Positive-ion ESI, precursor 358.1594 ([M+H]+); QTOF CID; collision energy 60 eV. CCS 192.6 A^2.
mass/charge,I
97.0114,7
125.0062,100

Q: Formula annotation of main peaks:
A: 125.0062 C6H5OS+, 97.0114 C5H5S+
Q: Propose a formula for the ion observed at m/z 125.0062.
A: C6H5OS+
Q: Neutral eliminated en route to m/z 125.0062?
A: C13H19N3O
Q: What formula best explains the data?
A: C19H23N3O2S
Q: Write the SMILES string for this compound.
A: c1cccc(N(C)C(=O)CN2CCN(C(=O)c3ccc(C)s3)CC2)c1
